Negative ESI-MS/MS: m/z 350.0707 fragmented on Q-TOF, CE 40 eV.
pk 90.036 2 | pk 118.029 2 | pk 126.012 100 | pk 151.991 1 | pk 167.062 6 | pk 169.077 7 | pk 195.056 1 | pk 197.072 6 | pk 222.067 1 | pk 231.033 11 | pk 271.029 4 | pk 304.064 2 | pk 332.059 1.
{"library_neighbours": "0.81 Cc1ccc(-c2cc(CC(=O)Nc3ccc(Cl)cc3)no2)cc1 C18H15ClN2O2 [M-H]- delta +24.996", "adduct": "[M-H]-", "neutral_mass": "351.0775", "formula": "C19H14ClN3O2", "groups": "amide; benzene ring; pyridine; aryl chloride", "smiles": "O=C(Nc1ccccc1C(=O)Nc1cccc(Cl)c1)c1ccccn1", "name": "N-{2-[(3-chlorophenyl)carbamoyl]phenyl}pyridine-2-carboxamide"}
